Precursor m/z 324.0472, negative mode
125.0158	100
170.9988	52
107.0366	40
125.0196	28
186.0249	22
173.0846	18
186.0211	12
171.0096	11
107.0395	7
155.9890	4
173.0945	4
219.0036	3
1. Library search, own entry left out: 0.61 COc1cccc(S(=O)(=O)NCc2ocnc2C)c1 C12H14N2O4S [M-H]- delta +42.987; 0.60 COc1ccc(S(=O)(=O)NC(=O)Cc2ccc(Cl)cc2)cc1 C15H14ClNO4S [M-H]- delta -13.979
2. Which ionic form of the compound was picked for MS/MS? [M-H]-
3. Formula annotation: C15H16ClNO3S
4. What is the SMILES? COc1ccc(S(=O)(=O)NCCc2cccc(Cl)c2)cc1
5. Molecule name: N-[2-(3-chlorophenyl)ethyl]-4-methoxybenzene-1-sulfonamide
6. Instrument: Bruker timsTOF Pro 2
7. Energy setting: 40 eV
8. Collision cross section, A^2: 177.3
